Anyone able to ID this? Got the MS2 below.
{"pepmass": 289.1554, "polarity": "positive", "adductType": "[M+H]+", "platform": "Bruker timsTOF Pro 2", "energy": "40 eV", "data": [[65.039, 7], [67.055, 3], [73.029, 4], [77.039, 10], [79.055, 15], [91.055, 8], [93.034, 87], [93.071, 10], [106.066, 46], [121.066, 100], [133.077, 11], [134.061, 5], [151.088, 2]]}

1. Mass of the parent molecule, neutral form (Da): 288.1474
2. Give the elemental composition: C16H20N2O3
3. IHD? 8
4. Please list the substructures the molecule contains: carboxylic acid, amide, pyridine
5. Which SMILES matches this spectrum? c1ccc(CC)nc1C(=O)NC1C2CCC(C2)C1C(=O)O
